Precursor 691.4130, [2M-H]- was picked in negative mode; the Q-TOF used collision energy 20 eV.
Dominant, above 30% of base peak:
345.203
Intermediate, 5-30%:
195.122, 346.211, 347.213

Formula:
C17H26N6O2
Which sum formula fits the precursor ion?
C34H51N12O4-
